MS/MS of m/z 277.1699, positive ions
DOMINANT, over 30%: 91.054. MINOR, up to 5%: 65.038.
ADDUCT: [M]+
FORMULA: C19H21N2+
FRAGMENTS: 91.054 C7H7+
GROUPS: benzene ring, imidazole
SMILES: c1(Cn2c[n+](Cc3ccccc3)c(C)c2C)ccccc1
INSTRUMENT: Orbitrap ID-X
COLLISION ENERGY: 60% (normalized)
